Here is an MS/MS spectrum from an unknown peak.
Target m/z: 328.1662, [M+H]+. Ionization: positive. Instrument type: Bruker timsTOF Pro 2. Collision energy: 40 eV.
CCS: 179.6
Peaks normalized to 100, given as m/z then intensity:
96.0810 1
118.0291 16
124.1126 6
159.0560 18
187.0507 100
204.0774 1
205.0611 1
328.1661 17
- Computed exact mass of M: 327.1583
- Give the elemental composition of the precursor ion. C18H22N3O3+
- Can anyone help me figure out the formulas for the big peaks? 187.0507 C10H7N2O2+; 159.0560 C9H7N2O+; 124.1126 C8H14N+
- Label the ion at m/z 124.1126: C8H14N+
- Lost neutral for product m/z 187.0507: C8H15NO
- Determine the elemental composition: C18H21N3O3
- Total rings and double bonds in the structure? 10
- Present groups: amide, benzene ring, piperidine, pyrimidine
- Which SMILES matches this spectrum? Cc1nc2cc(C(=O)N3CCCCC34CCOC4)ccc2c(=O)[nH]1
